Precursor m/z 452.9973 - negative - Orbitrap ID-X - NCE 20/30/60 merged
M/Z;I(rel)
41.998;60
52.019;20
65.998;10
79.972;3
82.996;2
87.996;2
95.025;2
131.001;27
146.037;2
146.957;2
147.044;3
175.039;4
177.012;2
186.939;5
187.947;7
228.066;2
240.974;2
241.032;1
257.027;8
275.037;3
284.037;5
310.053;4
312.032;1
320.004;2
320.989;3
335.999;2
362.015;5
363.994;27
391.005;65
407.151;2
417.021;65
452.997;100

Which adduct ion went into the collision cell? [M-H]-
Formula: C18H15ClN2O6S2
Can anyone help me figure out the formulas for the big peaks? 417.021 C18H13N2O6S2-; 187.947 C5H2NO3S2-; 131.001 C4H4ClN2O-; 79.972 C4S-; 65.998 C3NO-; 52.019 C3H2N-
From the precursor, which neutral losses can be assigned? ClH (hydrogen chloride) to 417.021
Annotation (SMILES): Cc1cc2c(cc1CC(=O)c1sccc1S(=O)(=O)Nc1onc(C)c1Cl)OCO2
Name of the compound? Sitaxsentan
